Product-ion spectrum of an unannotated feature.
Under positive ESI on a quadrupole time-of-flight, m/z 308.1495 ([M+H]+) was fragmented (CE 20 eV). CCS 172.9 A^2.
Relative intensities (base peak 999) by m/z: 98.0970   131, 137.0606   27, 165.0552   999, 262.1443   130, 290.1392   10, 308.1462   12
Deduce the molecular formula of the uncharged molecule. C16H21NO5. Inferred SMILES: COc1cc(OC)cc(C(=O)NC2(C(=O)O)CCCCC2)c1.
